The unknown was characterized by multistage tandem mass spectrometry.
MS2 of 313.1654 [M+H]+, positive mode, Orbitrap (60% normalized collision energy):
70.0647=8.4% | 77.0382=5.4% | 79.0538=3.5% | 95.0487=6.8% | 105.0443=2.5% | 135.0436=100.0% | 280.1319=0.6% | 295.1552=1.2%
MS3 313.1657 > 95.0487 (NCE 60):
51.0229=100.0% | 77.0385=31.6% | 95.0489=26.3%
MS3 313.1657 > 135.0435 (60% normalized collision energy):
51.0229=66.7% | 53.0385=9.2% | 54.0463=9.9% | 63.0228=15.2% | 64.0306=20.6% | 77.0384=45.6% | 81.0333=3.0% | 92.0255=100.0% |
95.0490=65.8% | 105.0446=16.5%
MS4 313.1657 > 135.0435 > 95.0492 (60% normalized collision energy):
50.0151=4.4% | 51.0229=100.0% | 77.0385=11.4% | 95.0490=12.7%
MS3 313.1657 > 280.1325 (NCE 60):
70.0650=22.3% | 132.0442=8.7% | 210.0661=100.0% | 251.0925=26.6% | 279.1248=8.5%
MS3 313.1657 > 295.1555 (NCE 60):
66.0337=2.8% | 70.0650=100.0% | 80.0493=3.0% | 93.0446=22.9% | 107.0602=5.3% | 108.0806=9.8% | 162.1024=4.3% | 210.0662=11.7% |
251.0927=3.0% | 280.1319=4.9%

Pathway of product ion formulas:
C17H21N4O2+ -(C11H14N4O)-> C6H7O+
C17H21N4O2+ -(C9H14N4)-> C8H7O2+ -(C2O)-> C6H7O+
C17H21N4O2+ -(CH5O)-> C16H16N4O+
C17H21N4O2+ -(H2O)-> C17H19N4O+
Q: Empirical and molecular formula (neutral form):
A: C17H20N4O2
Q: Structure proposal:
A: COc1ccccc1C(=O)NCc1nccc(N2CCCC2)n1
